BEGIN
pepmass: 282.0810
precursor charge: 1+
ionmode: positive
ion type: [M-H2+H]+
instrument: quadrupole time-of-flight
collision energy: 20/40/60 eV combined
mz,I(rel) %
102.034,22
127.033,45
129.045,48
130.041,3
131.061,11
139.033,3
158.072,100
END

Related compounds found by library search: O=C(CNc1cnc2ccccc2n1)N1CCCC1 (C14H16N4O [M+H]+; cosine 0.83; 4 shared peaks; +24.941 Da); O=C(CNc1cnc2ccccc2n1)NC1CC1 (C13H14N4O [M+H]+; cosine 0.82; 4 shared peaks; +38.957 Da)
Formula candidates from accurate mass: C14H13N5S (+0.7 ppm), C10H16ClF2N3O2 (-1.9 ppm), C11H14FN5OS (-3.3 ppm); 29 CHNOPSFCl formulas within 10 ppm
Formula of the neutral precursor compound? C14H13N5S
Total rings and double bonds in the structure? 11
Output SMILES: Nc1nc2c(s1)CN(c1cnc3ccccc3n1)CC2
